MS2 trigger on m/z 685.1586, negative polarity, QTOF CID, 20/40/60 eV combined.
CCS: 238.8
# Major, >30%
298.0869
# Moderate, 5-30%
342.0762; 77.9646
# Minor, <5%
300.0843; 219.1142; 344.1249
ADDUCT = [2M-H]-
FORMULA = C13H17N3O6S
FRAGMENTS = 298.0869 C12H16N3O4S-, 77.9646 NO2S-
SMILES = COC(C)(C(=O)O)C(=O)Nc1ccc2c(c1)N(S(N)(=O)=O)CC2
